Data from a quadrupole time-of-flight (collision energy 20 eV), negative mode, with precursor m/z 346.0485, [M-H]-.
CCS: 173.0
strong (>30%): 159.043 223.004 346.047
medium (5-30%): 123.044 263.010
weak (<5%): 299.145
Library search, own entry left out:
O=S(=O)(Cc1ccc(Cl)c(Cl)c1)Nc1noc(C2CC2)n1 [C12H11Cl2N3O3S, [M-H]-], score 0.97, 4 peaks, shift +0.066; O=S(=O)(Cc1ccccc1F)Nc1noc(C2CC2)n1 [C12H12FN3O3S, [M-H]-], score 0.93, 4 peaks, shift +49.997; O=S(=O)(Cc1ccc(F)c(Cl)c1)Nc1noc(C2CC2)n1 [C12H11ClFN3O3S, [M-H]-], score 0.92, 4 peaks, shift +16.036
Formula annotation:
C13H12F3N3O3S
Give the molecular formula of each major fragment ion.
223.004 C8H6F3O2S-, 159.043 C8H6F3-
Contained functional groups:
sulfonamide, benzene ring, trifluoromethyl
SMILES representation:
O=S(=O)(Cc1ccccc1C(F)(F)F)Nc1noc(C2CC2)n1
